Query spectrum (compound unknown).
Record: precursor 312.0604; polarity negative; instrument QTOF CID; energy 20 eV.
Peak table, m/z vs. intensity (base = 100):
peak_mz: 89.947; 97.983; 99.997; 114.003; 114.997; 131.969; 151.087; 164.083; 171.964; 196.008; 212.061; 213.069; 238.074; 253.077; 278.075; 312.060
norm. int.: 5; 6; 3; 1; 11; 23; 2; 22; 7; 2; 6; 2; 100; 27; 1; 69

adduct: [M-H]-
formula: C11H15N5O2S2
smiles: CC(C)(C)c1cc(NC(=O)CSc2nnc(N)s2)on1
name: 2-[(5-amino-1,3,4-thiadiazol-2-yl)sulfanyl]-N-(3-tert-butyl-1,2-oxazol-5-yl)acetamide
